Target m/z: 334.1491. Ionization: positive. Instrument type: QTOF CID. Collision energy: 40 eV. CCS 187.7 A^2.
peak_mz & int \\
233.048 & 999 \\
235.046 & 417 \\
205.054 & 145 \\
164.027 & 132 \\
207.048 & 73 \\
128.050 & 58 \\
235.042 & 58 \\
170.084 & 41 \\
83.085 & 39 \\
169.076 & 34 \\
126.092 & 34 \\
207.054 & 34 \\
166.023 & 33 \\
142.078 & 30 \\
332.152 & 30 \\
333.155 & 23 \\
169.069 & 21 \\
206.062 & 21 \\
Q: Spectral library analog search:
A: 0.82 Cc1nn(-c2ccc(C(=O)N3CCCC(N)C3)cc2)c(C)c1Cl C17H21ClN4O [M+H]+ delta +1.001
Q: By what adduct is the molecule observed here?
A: [M+H]+
Q: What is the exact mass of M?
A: 333.1413
Q: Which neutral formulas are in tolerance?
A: C13H18F3N5O2 (+1.7 ppm), C17H26Cl2FN (-2.4 ppm), C11H17F6N5 (+9.0 ppm), C8H16F5N9 (-9.2 ppm); 47 CHNOPSFCl formulas within 10 ppm
Q: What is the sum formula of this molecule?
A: C13H18F3N5O2
Q: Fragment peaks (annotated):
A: 126.092 C7H12NO+; 83.085 C6H11+
Q: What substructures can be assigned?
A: amide, tertiary amine, pyrazole, trifluoromethyl
Q: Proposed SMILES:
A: Cn1cc(C(=O)N2CCCN(CC(N)=O)CC2)c(C(F)(F)F)n1
